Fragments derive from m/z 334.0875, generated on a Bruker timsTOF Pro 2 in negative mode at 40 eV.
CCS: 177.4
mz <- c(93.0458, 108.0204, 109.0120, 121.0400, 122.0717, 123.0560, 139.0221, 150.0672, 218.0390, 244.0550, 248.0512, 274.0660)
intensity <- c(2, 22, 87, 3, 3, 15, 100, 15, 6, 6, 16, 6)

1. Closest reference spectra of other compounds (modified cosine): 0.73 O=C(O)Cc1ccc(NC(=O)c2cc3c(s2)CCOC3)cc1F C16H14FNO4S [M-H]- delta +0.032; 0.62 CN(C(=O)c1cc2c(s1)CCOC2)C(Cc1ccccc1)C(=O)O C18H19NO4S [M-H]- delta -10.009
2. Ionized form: [M-H]-
3. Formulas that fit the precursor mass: C18H16F3NS (-2.3 ppm), C15H17N3O4S (+2.4 ppm), C13H22NO5PS (-2.5 ppm), C16H18NO5P (+7.5 ppm), C11H19FN5O2PS (-10.0 ppm); 77 CHNOPSFCl formulas within 10 ppm
4. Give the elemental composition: C15H17N3O4S
5. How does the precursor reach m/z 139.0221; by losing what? C8H9N3O3
6. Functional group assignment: carboxylic acid; amide; thiophene; pyrazole
7. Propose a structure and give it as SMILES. CC(C)(C(=O)O)n1cc(NC(=O)c2cc3c(s2)CCOC3)cn1
